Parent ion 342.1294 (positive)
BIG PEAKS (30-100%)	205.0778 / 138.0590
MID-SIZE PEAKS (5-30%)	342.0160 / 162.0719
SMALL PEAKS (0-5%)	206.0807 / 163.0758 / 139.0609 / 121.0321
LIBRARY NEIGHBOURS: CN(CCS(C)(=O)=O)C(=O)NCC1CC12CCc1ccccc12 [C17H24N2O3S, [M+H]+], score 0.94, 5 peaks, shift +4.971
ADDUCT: [M+H]+
FORMULA: C15H20FN3O3S
FRAGMENTS: 205.0778 C11H10FN2O+, 162.0719 C10H9FN+, 138.0590 C4H12NO2S+
SMILES: CC(CS(C)(=O)=O)NC(=O)NCCc1c[nH]c2ccc(F)cc12
NAME: 1-[2-(5-fluoro-1H-indol-3-yl)ethyl]-3-(1-methanesulfonylpropan-2-yl)urea
INSTRUMENT: Bruker timsTOF Pro 2
COLLISION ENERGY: 20 eV
CCS: 248.3
